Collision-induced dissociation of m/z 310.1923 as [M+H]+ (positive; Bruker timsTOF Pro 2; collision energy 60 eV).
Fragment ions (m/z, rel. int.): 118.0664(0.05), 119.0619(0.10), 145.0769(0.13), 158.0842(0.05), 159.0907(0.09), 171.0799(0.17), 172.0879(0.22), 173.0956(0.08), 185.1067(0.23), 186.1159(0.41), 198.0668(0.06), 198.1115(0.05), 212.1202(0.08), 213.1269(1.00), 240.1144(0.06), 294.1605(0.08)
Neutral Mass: 309.1841
Precursor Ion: C19H24N3O+
Fragments: 186.1159 C12H14N2+, 185.1067 C12H13N2+, 172.0879 C10H10N3+, 171.0799 C12H11O+, 119.0619 C7H7N2+
Formula: C19H23N3O
Rdbe: 10
Groups: amide, benzene ring, imidazole
Smiles: CC1(C)CC1C(=O)Nc1ccc(-c2ncc3n2CCCC3)cc1
